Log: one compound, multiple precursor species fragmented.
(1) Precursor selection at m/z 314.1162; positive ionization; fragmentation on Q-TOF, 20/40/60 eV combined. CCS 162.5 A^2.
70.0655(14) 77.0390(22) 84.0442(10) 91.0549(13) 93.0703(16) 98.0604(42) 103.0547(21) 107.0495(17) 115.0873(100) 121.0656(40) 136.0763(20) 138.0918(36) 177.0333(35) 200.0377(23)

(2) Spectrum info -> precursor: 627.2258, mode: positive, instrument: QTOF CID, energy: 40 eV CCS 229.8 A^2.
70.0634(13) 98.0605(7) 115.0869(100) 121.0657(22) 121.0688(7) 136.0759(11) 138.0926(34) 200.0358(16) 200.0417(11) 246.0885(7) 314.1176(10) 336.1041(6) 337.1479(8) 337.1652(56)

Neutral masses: 313.1089 from 314.1162 as [M+H]+; 313.1093 from 627.2258 as [2M+H]+.
formula	C13H19N3O4S
fragments	from the [2M+H]+ precursor, 138.0926 C8H12NO+, 136.0759 C8H10NO+, 121.0657 C8H9O+, 115.0869 C5H11N2O+, 70.0634 C4H8N+
smiles	O=C1CCC(CNS(=O)(=O)N2CCCC2c2ccco2)N1
name	2-(furan-2-yl)-N-[(5-oxopyrrolidin-2-yl)methyl]pyrrolidine-1-sulfonamide
